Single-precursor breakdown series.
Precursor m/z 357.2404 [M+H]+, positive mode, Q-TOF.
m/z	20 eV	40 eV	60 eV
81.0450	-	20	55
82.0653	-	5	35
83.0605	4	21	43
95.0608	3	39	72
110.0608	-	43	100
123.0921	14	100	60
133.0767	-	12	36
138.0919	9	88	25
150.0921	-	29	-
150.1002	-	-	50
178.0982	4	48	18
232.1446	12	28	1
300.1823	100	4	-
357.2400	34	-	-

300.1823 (C16H22N5O+) is most intense at low collision energy but is overtaken by 110.0608 (C6H8NO+) at high collision energy.
Identify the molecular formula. C19H28N6O. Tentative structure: CC(CCn1cccn1)NC1CCC(=O)N(C2CC2)C1c1nccn1C.
